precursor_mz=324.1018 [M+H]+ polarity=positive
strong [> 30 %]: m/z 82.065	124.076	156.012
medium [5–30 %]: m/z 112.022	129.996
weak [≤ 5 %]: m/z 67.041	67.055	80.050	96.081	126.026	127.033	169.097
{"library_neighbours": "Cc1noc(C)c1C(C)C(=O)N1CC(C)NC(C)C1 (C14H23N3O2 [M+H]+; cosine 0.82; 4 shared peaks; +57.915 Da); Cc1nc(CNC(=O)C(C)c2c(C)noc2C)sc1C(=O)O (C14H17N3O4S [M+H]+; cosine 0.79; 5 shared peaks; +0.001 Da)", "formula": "C14H17N3O4S", "precursor_ion": "C14H18N3O4S+", "fragments": "169.097 C8H13N2O2+; 156.012 C6H6NO2S+; 129.996 C4H4NO2S+; 124.076 C7H10NO+; 112.022 C5H6NS+; 82.065 C5H8N+", "smiles": "Cc1noc(C)c1C(C)C(=O)NC(C)c1ncc(C(=O)O)s1", "instrument": "Bruker timsTOF Pro 2", "collision_energy": "40 eV", "ccs": "246.5"}
